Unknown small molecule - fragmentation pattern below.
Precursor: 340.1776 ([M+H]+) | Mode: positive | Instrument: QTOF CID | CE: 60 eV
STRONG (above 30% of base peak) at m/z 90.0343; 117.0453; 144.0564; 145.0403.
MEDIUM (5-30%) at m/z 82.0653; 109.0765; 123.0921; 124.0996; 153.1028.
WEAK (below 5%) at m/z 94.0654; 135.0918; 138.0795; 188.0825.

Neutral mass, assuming [M+H]+: 340.1776 - 1.0073 = 339.1703 Da.
Within 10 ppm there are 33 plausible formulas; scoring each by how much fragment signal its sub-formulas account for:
C15H22FN5O3 -1.0 ppm, 100%
C18H21N5O2 +2.4 ppm, 100%
C16H26N3O3P -2.5 ppm, 100%
C15H25N5O2S -7.6 ppm, 100%
Tie-break: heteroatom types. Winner C18H21N5O2 (+2.4 ppm, RDBE 11); runner-up C15H22FN5O3 needs more element kinds.
Annotated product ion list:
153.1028 C8H13N2O+, loss of C10H9N3O
145.0403 C8H5N2O+, loss of C10H17N3O
144.0564 C8H6N3+, loss of C10H16N2O2
124.0996 C7H12N2+, loss of C11H10N3O2
123.0921 C7H11N2+, loss of C11H11N3O2
117.0453 C7H5N2+, loss of C11H17N3O2
90.0343 C6H4N+, loss of C12H18N4O2
Product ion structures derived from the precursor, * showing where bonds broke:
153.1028 *OCC(*)c1c(C)nn(C)c1C
145.0403 *C(=O)c1cccc2cn[nH]c12
124.0996 *C(*)c1c(C)nn(C)c1C
123.0921 *C(*)c1c(C)nn(C)c1C
All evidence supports C18H21N5O2 with the connectivity c1(C2COCCN2C(=O)c2cccc3cn[nH]c23)c(C)nn(C)c1C.
